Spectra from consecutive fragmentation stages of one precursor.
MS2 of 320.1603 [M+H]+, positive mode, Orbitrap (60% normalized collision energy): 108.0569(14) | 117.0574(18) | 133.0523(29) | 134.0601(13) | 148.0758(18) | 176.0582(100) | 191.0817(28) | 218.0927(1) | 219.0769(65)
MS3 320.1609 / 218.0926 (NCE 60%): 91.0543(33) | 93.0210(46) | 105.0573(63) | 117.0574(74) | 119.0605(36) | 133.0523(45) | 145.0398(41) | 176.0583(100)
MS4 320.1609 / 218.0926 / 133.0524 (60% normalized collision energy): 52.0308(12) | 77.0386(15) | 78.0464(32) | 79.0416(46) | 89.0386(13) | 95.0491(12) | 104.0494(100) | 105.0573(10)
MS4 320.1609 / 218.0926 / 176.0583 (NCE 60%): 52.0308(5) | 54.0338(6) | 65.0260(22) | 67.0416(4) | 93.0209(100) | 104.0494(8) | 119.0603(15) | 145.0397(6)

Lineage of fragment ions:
C16H22N3O4+, minus C5H10O2 gives C11H12N3O2+, minus C3H5N2O gives C8H7NO+
C16H22N3O4+, minus C5H10O2 gives C11H12N3O2+, minus C2H4N gives C9H8N2O2+
Which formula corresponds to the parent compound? C16H21N3O4. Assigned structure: C1CC(C)(NC(=O)c2ccc(OC)c(N3CCNC3=O)c2)CO1.
